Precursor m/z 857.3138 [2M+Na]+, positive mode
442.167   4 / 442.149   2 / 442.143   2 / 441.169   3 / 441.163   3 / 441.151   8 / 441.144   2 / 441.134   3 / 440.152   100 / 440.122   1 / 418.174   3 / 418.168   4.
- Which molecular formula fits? C22H27NO5S
- Instrument: Bruker timsTOF Pro 2
- Which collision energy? 20 eV
- CCS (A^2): 286.0
